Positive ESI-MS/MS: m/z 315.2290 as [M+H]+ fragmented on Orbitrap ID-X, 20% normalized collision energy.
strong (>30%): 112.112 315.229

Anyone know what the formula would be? C17H26N6. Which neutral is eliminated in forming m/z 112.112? C10H13N5. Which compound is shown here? 2-METHYL-1-{[5-METHYL-7-(PYRROLIDIN-1-YL)-[1,2,4]TRIAZOLO[1,5-A]PYRIMIDIN-2-YL]METHYL}PIPERIDINE. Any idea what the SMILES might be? Cc1cc(N2CCCC2)n2nc(CN3CCCCC3C)nc2n1.
